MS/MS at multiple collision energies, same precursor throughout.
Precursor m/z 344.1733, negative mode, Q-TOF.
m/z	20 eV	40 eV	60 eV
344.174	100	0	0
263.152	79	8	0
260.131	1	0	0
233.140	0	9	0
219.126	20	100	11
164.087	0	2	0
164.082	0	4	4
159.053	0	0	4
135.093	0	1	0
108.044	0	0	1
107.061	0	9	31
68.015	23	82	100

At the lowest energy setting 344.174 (C17H22N5O3-) is the base peak; at the highest, 68.015 (C3H2NO-) is.
{"adduct": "[M-H]-", "fragments": "263.152 C13H19N4O2-, 219.126 C11H15N4O-, 107.061 C6H7N2-, 68.015 C3H2NO-", "formula": "C17H23N5O3", "smiles": "CC1Cc2c(C(=O)N3CCN(Cc4ccon4)CC3)n[nH]c2C(C)O1"}
